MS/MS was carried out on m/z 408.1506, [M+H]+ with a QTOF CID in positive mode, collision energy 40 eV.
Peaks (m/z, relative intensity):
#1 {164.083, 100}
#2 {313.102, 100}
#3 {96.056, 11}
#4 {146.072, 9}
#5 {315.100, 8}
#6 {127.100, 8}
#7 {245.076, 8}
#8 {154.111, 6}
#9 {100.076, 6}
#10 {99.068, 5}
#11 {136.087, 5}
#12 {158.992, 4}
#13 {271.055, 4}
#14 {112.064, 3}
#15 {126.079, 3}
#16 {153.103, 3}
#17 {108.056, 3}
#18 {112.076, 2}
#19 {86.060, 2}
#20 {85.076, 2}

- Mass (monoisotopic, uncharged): 407.1427
- Which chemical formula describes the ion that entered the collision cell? C18H23FN5O3S+
- Interpreted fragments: 313.102 C14H18FN2O3S+; 271.055 C11H12FN2O3S+; 158.992 C6H4FO2S+; 153.103 C8H13N2O+; 136.087 C7H10N3+; 108.056 C5H6N3+; 100.076 C5H10NO+; 96.056 C4H6N3+
- State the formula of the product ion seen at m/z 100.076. C5H10NO+
- Loss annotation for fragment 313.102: C4H5N3
- Which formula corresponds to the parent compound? C18H22FN5O3S
- What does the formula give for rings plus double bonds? 10
- Functional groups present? amide, aniline nitrogen, sulfonamide, benzene ring, piperazine, pyrimidine, aryl fluoride
- Give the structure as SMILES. N1(C(=O)CCCNc2ncccn2)CCN(S(=O)(=O)c2cccc(F)c2)CC1
